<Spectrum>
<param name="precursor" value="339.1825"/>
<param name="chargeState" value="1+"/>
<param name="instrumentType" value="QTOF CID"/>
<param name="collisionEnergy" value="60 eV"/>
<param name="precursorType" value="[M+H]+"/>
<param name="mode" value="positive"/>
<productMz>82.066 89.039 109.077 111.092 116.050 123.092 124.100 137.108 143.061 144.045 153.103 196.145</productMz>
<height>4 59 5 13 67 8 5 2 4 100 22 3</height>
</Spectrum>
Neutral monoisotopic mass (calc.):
338.1743
What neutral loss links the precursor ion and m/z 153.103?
C11H10N2O
Assigned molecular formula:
C19H22N4O2
What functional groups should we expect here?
amide, benzene ring, indole, morpholine, pyrazole
Best-matching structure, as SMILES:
Cc1nn(C)c(C)c1C1COCCN1C(=O)c1cc2ccccc2[nH]1
